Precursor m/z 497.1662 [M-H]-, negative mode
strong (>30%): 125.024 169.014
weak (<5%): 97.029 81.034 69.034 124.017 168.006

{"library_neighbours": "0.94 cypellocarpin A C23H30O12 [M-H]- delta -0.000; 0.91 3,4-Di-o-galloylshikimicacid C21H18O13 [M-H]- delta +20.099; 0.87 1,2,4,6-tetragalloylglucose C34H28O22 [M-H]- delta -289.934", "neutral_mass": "498.1737", "formula": "C23H30O12", "precursor_ion": "C23H29O12-", "np_class": "Shikimates and Phenylpropanoids / Phenolic acids (C6-C1) / Gallotannins", "smiles": "CC(C)(O)C1CC=C(C(=O)OCC2OC(Oc3c(O)cc(C(=O)O)cc3O)C(O)C(O)C2O)CC1", "instrument": "Orbitrap ID-X", "collision_energy": "60% (normalized)"}
